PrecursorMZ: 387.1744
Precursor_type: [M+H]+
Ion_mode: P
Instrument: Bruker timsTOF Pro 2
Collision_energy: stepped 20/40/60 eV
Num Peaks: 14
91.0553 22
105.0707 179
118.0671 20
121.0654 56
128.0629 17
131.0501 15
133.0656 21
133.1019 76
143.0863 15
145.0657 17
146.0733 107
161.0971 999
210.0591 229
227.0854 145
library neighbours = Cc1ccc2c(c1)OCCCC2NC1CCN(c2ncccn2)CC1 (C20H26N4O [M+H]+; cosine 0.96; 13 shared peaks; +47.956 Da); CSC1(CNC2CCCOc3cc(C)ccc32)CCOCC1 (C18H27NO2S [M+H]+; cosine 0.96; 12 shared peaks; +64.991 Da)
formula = C21H26N2O3S
fragments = 210.0591 C10H12NO2S+, 161.0971 C11H13O+, 146.0733 C10H10O+, 133.1019 C10H13+, 105.0707 C8H9+
diagnostic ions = 91.0553 = benzyl/tropylium
smiles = Cc1ccc2c(c1)OCCCC2NCc1cccc(N2CCCS2(=O)=O)c1
